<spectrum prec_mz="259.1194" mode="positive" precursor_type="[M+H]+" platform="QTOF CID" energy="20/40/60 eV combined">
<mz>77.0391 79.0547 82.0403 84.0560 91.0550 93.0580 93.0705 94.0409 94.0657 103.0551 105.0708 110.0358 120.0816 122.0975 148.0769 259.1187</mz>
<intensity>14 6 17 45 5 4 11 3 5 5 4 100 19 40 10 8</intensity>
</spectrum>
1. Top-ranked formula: C13H14N4O2
2. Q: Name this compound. N'-(4-ethylphenyl)-N-(1H-pyrazol-3-yl)ethanediamide
3. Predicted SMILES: CCc1ccc(NC(=O)C(=O)Nc2cc[nH]n2)cc1
